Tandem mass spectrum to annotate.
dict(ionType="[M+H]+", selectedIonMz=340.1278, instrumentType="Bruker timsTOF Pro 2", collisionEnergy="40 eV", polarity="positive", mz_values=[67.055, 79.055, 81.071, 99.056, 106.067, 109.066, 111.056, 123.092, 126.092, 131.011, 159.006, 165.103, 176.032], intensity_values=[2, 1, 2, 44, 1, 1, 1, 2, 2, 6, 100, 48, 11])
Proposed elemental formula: C16H16F3N3O2
Structure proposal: Cc1nnc(CC2CCC(NC(=O)c3cc(F)c(F)cc3F)C2)o1
